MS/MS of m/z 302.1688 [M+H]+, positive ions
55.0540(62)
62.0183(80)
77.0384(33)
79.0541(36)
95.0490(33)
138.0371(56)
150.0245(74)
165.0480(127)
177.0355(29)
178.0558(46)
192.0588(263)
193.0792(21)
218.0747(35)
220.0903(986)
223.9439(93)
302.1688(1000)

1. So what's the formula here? C17H23N3S
2. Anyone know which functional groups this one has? thiophene, pyrimidine
3. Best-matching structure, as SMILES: CN(c1ncnc2sc3c(c12)CCCC3)C1CCCCC1
4. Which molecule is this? GNF-Pf-4654
5. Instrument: Orbitrap ID-X, MSn scans merged into one pseudo-MS2
6. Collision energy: stepped or merged NCE 20/40/45/60
